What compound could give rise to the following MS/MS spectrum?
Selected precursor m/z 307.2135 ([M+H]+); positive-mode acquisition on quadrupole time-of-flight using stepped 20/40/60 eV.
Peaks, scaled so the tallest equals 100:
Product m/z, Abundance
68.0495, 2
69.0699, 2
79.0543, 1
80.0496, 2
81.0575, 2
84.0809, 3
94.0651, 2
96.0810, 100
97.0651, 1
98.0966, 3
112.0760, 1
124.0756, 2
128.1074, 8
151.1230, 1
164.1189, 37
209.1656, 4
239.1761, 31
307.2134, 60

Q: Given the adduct [M+H]+, what is the neutral mass? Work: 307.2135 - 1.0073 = 306.2062 Da.
Candidates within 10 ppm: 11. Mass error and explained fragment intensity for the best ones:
C9H26N10S -0.1 ppm, 82%
C16H26N4O2 +2.1 ppm, 100%
C9H23FN10O +7.2 ppm, 82%
C16H26N4O2 is favoured by the fragmentation data (+2.1 ppm; RDBE 6).
Fragment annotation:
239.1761 C13H23N2O2+, loss of C3H4N2
209.1656 C12H21N2O+, loss of C4H6N2O
164.1189 C9H14N3+, loss of C7H13NO2
128.1074 C7H14NO+, loss of C9H13N3O
96.0810 C6H10N+, loss of C10H17N3O2
84.0809 C5H10N+, loss of C11H17N3O2
Rough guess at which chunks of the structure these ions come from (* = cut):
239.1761 *CC1CCCN1CC(=O)N1CC(C)OC(C)C1
164.1189 *CN1CCCC1Cn1cccn1
128.1074 *CC1CCCN1CC(*)=O
96.0810 *CC1CCCN1C*
Identified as 1-(2,6-dimethylmorpholin-4-yl)-2-{2-[(1H-pyrazol-1-yl)methyl]pyrrolidin-1-yl}ethan-1-one (C16H26N4O2); SMILES: CC1CN(C(=O)CN2CCCC2Cn2cccn2)CC(C)O1
